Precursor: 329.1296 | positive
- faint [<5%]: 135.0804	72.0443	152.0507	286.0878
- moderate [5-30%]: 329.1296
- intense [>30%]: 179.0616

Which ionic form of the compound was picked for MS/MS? [M+H]+
Exact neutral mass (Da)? 328.1223
Which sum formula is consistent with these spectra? C18H17FN2O3
Structure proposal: c1cc2nc(N3CCOC(c4ccc(OC)cc4)C3)oc2cc1F
Instrument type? Orbitrap ID-X
Collision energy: NCE 30
